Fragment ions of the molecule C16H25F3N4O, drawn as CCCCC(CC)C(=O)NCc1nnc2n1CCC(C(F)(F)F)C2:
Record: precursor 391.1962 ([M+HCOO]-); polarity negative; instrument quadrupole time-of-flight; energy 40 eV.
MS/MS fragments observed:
strong (>30%): 116.0314 345.1911 [C16H24F3N4O-]
medium (5-30%): 150.0471 [C7H5FN3-] 168.1396 299.1695 305.1791 325.1840 [C16H23F2N4O-]
weak (<5%): 76.0192 142.1229 [C8H16NO-] 159.0682 [C8H7N4-] 179.0723 285.1737
